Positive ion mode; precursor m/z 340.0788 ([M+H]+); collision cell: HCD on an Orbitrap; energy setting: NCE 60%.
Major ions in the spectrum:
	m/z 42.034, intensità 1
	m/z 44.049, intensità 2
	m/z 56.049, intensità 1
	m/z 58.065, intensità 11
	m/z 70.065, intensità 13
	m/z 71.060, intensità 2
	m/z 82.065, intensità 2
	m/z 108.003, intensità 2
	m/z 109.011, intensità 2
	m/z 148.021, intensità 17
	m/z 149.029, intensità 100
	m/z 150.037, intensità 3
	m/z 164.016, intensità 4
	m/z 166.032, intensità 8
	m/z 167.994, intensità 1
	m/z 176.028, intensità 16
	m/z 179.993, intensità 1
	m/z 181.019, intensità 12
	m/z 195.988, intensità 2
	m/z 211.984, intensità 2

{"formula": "C14H17N3O3S2", "rdbe": "8", "groups": "lactam; sulfonamide; benzene ring; piperazine; thiazole", "smiles": "CCC1C(=O)NCCN1S(=O)(=O)c1ccc2nc(C)sc2c1"}
